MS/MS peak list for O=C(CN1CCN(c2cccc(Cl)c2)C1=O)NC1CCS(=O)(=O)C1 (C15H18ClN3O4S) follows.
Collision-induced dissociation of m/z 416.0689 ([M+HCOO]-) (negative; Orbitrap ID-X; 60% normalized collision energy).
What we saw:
high (over 30%) | 63.9617, 78.9851, 41.9979
mid (5 to 30%) | 99.0191, 153.0657, 126.0106, 82.0290, 125.0346
